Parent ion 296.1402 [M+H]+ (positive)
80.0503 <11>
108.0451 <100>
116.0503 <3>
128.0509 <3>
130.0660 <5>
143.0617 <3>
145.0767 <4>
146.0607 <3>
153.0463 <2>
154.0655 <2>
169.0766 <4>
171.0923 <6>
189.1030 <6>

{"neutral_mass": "295.1321", "formula": "C17H17N3O2", "smiles": "Cc1cc[nH]c1C(=O)N1CCOC(c2cccc(C#N)c2)C1", "instrument": "Bruker timsTOF Pro 2", "collision_energy": "40 eV", "ccs": "169.8"}
